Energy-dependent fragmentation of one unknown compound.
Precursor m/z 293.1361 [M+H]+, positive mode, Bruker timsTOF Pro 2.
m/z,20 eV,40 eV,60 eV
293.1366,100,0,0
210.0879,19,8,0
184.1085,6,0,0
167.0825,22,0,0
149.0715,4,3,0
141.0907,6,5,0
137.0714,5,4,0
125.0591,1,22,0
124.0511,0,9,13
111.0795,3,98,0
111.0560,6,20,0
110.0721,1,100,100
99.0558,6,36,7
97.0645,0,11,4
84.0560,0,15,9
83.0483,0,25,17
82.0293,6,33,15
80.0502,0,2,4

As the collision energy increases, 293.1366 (C12H17N6O3+) gives way to 110.0721 (C5H8N3+) as the dominant ion.
fragments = 210.0879 C9H12N3O3+; 167.0825 C8H11N2O2+; 124.0511 C5H6N3O+; 111.0560 C5H7N2O+; 110.0721 C5H8N3+; 99.0558 C4H7N2O+; 84.0560 C3H6N3+; 82.0293 C4H4NO+
formula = C12H16N6O3
smiles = c1(OC2COCC2NC(=O)c2cnnn2C)cnn(C)c1
name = 1-methyl-N-[(3S,4S)-4-[(1-methyl-1H-pyrazol-4-yl)oxy]oxolan-3-yl]-1H-1,2,3-triazole-5-carboxamide
